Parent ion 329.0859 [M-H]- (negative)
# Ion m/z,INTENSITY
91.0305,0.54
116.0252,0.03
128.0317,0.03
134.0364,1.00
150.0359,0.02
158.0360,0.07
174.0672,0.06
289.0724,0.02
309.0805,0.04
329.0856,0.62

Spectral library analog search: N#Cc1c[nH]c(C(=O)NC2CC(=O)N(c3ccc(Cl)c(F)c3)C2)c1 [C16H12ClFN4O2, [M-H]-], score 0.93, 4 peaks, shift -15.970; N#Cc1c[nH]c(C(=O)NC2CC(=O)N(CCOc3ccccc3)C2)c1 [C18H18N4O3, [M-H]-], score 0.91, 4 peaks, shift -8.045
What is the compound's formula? C16H12F2N4O2
Main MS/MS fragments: 309.0805 C16H10FN4O2-, 174.0672 C9H8N3O-, 158.0360 C8H4N3O-, 134.0364 C6H4N3O-, 91.0305 C5H3N2-
What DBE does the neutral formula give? 12
Which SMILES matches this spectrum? c1ccc(F)c(N2CC(NC(=O)c3cc(C#N)c[nH]3)CC2=O)c1F
MS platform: Bruker timsTOF Pro 2
Which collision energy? 20/40/60 eV combined
Collision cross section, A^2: 180.3
